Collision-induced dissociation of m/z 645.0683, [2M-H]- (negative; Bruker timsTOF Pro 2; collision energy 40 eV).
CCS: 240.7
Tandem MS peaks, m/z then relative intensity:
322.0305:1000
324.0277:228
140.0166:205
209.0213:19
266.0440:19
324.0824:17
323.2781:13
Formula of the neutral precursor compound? C15H14ClNO3S
Composition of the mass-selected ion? C30H27Cl2N2O6S2-
Functional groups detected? carboxylic acid, amide, benzene ring, thiophene, aryl chloride
Resolved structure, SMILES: Cc1cscc1C(=O)NC(CC(=O)O)c1cccc(Cl)c1
